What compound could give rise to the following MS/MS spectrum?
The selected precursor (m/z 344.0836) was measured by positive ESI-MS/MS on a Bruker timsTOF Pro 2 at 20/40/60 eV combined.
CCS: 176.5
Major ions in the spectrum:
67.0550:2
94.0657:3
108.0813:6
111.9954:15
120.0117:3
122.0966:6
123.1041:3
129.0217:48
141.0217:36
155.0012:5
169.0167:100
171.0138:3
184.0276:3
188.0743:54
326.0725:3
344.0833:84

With [M+H]+ as the ion type, we get M = 344.0836 - 1.0073 = 343.0763.
Accurate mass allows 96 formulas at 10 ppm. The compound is C14H18ClN3O3S (+1.7 ppm, 7 rings plus double bonds).
What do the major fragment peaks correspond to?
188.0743 C8H14NO2S+, loss of C6H5ClN2O
169.0167 C7H6ClN2O+, loss of C7H13NO2S
141.0217 C6H6ClN2+, loss of C8H13NO3S
129.0217 C5H6ClN2+, loss of C9H13NO3S
122.0966 C8H12N+, loss of C6H7ClN2O3S
111.9954 C5H3ClN+, loss of C9H16N2O3S
108.0813 C7H10N+, loss of C7H9ClN2O3S
Possible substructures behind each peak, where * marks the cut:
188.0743 *CN1CCS(=O)(=O)CC1C1CC1
169.0167 *CC(=O)Nc1ccc(Cl)cn1
129.0217 *Nc1ccc(Cl)cn1
111.9954 *c1ccc(Cl)cn1
Compound: O=C(CN1CCS(=O)(=O)CC1C1CC1)Nc1ccc(Cl)cn1; Formula: C14H18ClN3O3S
